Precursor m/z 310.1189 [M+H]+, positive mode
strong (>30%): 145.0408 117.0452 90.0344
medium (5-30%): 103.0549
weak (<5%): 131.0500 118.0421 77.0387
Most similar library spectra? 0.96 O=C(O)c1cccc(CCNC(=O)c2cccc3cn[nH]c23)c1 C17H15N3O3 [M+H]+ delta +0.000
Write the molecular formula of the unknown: C17H15N3O3
Main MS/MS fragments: 145.0408 C8H5N2O+; 117.0452 C7H5N2+; 103.0549 C8H7+
What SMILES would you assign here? O=C(O)c1ccc(CCNC(=O)c2cccc3cn[nH]c23)cc1
Instrument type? Bruker timsTOF Pro 2
Which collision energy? 60 eV
CCS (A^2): 163.3
